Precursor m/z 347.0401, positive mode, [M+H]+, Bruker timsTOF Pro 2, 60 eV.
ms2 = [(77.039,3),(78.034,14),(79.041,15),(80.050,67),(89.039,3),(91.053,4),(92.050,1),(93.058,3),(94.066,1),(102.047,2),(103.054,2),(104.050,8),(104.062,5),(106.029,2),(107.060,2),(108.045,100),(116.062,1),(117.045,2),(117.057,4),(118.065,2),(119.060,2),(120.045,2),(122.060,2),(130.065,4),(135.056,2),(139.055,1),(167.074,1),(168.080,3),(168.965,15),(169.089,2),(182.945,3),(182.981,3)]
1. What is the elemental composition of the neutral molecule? C16H15BrN2O2
2. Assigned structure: c1(Br)ccccc1C1CN(C(=O)c2cccnc2)CCO1
